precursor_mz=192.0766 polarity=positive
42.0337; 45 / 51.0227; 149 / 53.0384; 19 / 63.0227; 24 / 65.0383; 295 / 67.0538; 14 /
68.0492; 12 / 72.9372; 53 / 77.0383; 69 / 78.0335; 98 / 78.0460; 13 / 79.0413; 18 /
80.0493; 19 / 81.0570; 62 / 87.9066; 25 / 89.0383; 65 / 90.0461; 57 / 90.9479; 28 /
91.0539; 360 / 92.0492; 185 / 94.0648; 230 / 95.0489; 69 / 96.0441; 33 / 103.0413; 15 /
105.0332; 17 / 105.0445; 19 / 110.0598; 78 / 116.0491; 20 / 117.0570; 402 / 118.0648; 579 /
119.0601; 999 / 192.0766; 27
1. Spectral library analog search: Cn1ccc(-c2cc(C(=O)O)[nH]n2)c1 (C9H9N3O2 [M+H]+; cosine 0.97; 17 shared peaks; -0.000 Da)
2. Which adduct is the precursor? [M+H]+
3. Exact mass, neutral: 191.0695
4. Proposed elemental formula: C9H9N3O2
5. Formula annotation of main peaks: 81.0570 C5H7N+, 78.0335 C5H4N+, 65.0383 C5H5+, 51.0227 C4H3+
6. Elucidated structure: C(=O)(O)c1cc(-c2cccn2C)n[nH]1
7. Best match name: 3-(1-methyl-1H-pyrrol-2-yl)-1H-pyrazole-5-carboxylic acid
8. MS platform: Orbitrap ID-X
9. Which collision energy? NCE 60%
